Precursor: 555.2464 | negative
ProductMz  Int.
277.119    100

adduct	[2M-H]-
neutral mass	278.1267
formula	C14H18N2O4
rdbe	7
instrument	Bruker timsTOF Pro 2
collision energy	20 eV
ccs	230.1
